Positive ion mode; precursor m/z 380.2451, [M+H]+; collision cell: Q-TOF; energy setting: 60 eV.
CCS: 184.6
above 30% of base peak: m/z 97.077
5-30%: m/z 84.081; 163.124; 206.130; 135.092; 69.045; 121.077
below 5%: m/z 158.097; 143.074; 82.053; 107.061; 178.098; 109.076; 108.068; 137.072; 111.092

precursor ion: C22H30N5O+
fragments: 206.130 C11H16N3O+, 163.124 C10H15N2+, 135.092 C8H11N2+, 97.077 C5H9N2+, 84.081 C5H10N+
formula: C22H29N5O
smiles: CCn1ccnc1C1CCCCN1C(=O)NCCc1c[nH]c2cc(C)ccc12
